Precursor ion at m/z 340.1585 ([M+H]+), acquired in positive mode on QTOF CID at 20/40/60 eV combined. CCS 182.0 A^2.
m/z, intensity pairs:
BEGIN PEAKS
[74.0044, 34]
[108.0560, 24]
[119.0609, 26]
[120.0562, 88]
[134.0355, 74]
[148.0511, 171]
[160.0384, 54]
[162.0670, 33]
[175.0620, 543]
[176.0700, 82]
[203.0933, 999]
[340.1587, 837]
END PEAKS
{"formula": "C15H19F2N5O2", "smiles": "n1c(-c2cnn(C)c2)c(C(=O)N2CCOC(C(F)F)C2)cn1CC", "name": "4-[2-(difluoromethyl)morpholine-4-carbonyl]-1-ethyl-1'-methyl-1H,1'H-3,4'-bipyrazole"}
